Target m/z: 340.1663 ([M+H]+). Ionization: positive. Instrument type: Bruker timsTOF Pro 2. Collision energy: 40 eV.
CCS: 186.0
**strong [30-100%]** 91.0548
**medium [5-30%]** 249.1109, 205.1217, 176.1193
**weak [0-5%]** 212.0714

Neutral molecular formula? C19H21N3O3. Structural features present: amide, lactam, benzene ring, pyridine, piperazine. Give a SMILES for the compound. CC1CN(C(=O)c2ccc(OCc3ccccc3)cn2)CC(=O)N1C.
